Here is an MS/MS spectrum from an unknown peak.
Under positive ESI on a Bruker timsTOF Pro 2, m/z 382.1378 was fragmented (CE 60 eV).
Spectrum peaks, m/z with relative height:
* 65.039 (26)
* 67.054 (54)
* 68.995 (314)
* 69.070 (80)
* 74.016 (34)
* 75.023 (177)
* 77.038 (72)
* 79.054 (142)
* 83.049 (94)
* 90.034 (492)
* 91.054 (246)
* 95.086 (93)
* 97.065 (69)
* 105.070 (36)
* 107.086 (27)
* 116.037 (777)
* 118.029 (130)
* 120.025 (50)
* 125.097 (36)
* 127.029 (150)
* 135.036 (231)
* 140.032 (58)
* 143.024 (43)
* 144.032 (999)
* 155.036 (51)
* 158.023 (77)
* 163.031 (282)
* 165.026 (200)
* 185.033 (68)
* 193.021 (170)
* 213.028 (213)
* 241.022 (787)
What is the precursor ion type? [M+H]+
Anyone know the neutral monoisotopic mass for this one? 381.1300
Precursor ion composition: C18H19F3N3O3+
Assign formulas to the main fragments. 241.022 C10H4F3N2O2+, 144.032 C8H4N2O+, 116.037 C7H4N2+, 90.034 C6H4N+, 68.995 CF3+
Which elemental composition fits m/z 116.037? C7H4N2+
From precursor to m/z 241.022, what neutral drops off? C8H15NO
What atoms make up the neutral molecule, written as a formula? C18H18F3N3O3
How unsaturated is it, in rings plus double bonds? 10
Substructures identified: amide; benzene ring; trifluoromethyl
Annotation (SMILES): CC1(C)C(NC(=O)c2ccc(-c3noc(C(F)(F)F)n3)cc2)C2CCOC21
